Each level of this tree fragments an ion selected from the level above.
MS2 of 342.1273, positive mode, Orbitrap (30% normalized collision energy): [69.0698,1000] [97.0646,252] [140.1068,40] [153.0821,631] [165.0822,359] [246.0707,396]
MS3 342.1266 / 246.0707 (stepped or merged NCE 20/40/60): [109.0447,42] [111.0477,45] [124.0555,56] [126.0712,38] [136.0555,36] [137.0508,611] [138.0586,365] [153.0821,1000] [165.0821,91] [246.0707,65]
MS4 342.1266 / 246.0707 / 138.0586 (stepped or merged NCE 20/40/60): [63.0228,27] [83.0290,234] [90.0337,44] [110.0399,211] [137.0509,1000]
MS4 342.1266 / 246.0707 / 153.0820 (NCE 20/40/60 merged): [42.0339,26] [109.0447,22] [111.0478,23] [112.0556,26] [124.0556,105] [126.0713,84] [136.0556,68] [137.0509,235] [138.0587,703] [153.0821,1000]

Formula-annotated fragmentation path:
C15H21FN3O3S+, minus C6H8O gives C9H13FN3O2S+, minus CH3NO2S gives C8H10FN2+
adduct	[M+H]+
formula	C15H20FN3O3S
smiles	c1cc2c(cc1F)N(CCNC(=O)C1CCCC1)S(=O)(=O)N2C
